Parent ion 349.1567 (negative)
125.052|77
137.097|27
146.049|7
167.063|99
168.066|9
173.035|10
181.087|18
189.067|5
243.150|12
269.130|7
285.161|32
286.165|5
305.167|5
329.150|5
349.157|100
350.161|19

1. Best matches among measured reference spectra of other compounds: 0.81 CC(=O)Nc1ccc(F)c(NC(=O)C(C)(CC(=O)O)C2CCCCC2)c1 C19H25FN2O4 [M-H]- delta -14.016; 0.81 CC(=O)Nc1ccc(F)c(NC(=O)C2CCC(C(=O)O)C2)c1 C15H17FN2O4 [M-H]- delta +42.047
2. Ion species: [M-H]-
3. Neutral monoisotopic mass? 350.1642
4. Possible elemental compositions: C14H28ClN4O2P (+0.4 ppm), C18H23FN2O4 (-0.6 ppm), C10H25ClF2N6O3 (-1.4 ppm), C13H23F5N2O3 (+3.1 ppm); 55 CHNOPSFCl formulas within 10 ppm
5. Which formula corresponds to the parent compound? C18H23FN2O4
6. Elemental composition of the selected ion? C18H22FN2O4-
7. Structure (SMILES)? CC(=O)Nc1ccc(F)c(NC(=O)CC2(CC(=O)O)CCCCC2)c1
8. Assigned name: 2-(1-{[(5-acetamido-2-fluorophenyl)carbamoyl]methyl}cyclohexyl)acetic acid
9. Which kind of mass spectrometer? Bruker timsTOF Pro 2
10. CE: stepped 20/40/60 eV
11. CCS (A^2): 184.6
